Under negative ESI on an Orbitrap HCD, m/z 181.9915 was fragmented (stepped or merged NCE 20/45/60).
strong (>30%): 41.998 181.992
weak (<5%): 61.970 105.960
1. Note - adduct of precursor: [M-H]-
2. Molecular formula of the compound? C7H5NO3S
3. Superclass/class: Organoheterocyclic compounds / Benzothiazoles
4. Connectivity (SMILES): O=C1NS(=O)(=O)c2ccccc21
5. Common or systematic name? saccharin
